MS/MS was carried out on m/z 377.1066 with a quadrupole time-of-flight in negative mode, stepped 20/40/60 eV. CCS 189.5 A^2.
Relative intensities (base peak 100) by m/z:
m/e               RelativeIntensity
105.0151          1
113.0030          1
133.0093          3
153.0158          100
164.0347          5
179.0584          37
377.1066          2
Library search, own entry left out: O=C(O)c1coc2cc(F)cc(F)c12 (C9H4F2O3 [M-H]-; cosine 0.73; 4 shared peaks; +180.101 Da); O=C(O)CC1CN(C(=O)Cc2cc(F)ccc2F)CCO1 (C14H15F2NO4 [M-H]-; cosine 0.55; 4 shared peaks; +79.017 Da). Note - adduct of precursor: [M-H]-. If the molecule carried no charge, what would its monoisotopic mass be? 378.1140. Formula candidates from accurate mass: C17H16F2N4O4 (-0.2 ppm), C14H17F3N4O5 (-3.2 ppm), C13H26ClF2N2O2PS (+7.8 ppm); 146 CHNOPSFCl formulas within 10 ppm. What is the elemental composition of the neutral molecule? C17H16F2N4O4. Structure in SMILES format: Cn1c(=O)c2c(ncn2CCOC(=O)Cc2cccc(F)c2F)n(C)c1=O.
